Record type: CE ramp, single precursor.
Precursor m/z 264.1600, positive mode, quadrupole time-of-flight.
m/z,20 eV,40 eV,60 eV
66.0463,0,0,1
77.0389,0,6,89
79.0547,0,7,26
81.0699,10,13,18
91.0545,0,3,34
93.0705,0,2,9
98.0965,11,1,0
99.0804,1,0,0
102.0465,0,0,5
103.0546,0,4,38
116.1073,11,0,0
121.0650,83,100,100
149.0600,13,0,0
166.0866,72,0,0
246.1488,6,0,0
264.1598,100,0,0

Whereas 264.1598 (C15H22NO3+) is the most intense fragment under gentle conditions, 121.0650 (C8H9O+) prevails under harsh ones.
Which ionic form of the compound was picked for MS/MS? [M+H]+. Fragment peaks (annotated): 166.0866 C9H12NO2+, 149.0600 C9H9O2+, 121.0650 C8H9O+, 116.1073 C6H14NO+, 103.0546 C8H7+, 98.0965 C6H12N+, 91.0545 C7H7+, 81.0699 C6H9+. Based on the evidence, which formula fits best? C15H21NO3. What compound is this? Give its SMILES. Cc1ccc(CC(=O)NC2CCC(O)CC2)cc1O. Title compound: 2-(3-hydroxy-4-methylphenyl)-N-[(1r,4r)-4-hydroxycyclohexyl]acetamide.
